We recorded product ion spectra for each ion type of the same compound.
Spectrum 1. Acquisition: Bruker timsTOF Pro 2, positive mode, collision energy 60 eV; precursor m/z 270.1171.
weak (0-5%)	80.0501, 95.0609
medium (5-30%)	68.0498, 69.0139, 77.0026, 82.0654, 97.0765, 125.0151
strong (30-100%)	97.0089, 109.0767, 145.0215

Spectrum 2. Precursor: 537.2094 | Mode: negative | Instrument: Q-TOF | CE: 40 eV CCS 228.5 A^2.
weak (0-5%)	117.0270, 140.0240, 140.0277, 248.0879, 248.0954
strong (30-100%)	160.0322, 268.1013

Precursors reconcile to 269.1098 from 270.1171 as [M+H]+, 269.1083 from 537.2094 as [2M-H]-.
Formula	C11H13F2N5O
Fragments	from the [M+H]+ precursor, 145.0215 C5H3F2N2O+, 125.0151 C5H2FN2O+, 97.0765 C5H9N2+
Name	5-(difluoromethyl)-N-[(3,5-dimethyl-1H-pyrazol-4-yl)methyl]-1H-pyrazole-3-carboxamide
Smiles	Cc1n[nH]c(C)c1CNC(=O)c1cc(C(F)F)[nH]n1
